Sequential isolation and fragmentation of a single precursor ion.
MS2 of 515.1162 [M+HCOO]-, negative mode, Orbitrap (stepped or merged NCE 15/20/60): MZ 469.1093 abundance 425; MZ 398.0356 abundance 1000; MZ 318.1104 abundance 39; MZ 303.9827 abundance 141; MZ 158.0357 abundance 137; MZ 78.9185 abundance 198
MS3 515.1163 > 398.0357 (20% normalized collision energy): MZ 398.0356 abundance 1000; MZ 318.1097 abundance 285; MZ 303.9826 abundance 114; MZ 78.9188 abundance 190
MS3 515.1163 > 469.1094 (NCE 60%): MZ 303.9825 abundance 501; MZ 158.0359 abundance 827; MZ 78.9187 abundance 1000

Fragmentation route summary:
C21H24BrN8O3- -(C5H11NO2)-> C16H13BrN7O-
C21H24BrN8O3- -(CH2O2)-> C20H22BrN8O-
Formula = C20H23BrN8O
Class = Benzene and substituted derivatives / N-phenylureas
Smiles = c1(Nc2cccc(NC(=O)N3CCCC3)c2)ncc(Br)c(NCCc2cnc[nH]2)n1
